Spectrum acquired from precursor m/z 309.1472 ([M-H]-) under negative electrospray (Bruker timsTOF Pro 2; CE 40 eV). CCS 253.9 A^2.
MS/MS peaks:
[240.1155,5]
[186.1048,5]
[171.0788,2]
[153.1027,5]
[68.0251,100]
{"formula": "C16H18N6O", "smiles": "Cc1ccccc1-c1cc(NC(=O)CCn2cncn2)n(C)n1", "name": "N-[1-methyl-3-(2-methylphenyl)-1H-pyrazol-5-yl]-3-(1H-1,2,4-triazol-1-yl)propanamide"}
